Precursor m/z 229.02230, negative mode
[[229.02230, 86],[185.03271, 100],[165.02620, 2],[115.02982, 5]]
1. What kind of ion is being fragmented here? [M-H]-
2. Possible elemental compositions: C7H10N4OS2 (-0.1 ppm), C14H8ClF (-1.2 ppm), C8H16Cl2OS (-1.4 ppm), C6H12ClFN2O2S (+1.6 ppm), C9H5F3N2O2 (-3.2 ppm); 9 CHNOPSFCl formulas within 5 ppm
3. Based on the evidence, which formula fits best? C9H5F3N2O2
4. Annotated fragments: 185.03271 C8H4F3N2-, 115.02982 C7H3N2-
5. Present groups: carboxylic acid, benzene ring, imidazole, trifluoromethyl
6. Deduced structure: O=C(O)c1ccc2nc(C(F)(F)F)[nH]c2c1
7. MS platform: Orbitrap ID-X
8. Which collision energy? stepped or merged NCE 20/45/60
